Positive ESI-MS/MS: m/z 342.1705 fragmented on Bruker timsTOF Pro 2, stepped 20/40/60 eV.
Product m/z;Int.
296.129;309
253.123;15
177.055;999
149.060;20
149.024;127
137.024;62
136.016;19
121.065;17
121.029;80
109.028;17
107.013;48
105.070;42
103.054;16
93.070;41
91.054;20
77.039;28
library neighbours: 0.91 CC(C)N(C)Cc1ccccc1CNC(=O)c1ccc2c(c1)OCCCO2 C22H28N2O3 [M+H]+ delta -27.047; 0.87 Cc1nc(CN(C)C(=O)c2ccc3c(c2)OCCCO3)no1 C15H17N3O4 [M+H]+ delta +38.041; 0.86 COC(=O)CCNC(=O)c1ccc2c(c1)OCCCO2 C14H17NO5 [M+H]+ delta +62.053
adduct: [M+H]+
candidate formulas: C20H23NO4 (+1.5 ppm), C15H24ClN5O2 (+4.0 ppm), C13H20FN7O3 (+6.0 ppm); 41 CHNOPSFCl formulas within 10 ppm
formula: C20H23NO4
precursor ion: C20H24NO4+
diagnostic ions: 91.054 = benzyl/tropylium, 77.039 = phenyl
groups: amide, benzene ring
smiles: CCOCc1ccccc1CNC(=O)c1ccc2c(c1)OCCCO2
